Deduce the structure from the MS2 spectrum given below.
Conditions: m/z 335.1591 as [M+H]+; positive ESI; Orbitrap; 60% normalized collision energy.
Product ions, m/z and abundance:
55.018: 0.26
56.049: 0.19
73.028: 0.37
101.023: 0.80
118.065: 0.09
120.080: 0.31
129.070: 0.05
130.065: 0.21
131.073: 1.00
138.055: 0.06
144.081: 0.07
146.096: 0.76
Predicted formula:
C17H22N2O5
Structure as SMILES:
C(NC(=O)CCC(=O)OCC)C1CN(c2ccc(C)cc2)C(=O)O1
